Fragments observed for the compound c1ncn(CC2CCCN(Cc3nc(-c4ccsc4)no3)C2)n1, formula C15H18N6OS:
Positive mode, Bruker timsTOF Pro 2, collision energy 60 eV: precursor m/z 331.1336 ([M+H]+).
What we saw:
mz  Height
110.098  100
136.088  66
179.130  38
67.055  21
137.018  20
79.054  16
95.074  15
94.066  13
108.082  12
82.066  12
108.056  11
81.071  9
CCS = 177.0
